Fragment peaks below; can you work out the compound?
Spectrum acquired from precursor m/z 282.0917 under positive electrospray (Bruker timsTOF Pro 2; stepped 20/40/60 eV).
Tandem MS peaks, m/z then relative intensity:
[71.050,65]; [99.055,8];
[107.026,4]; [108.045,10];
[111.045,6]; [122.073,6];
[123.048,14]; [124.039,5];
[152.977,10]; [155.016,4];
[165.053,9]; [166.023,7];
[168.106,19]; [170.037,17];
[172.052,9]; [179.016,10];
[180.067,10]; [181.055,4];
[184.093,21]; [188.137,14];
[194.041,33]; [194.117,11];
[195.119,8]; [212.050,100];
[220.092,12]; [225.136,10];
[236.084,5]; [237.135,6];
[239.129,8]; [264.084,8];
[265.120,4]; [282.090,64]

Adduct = [M+H-NH3]+
Fragments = 212.050 C8H10N3O2S+; 170.037 C6H8N3OS+; 71.050 C4H7O+
Formula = C12H18N4O3S
Rdbe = 6
Groups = amide, thioether, pyrazole
Name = 1-methyl-3-(methylsulfanyl)-5-[2-(oxolan-2-yl)acetamido]-1H-pyrazole-4-carboxamide
Smiles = C1COC(CC(=O)Nc2c(C(N)=O)c(SC)nn2C)C1
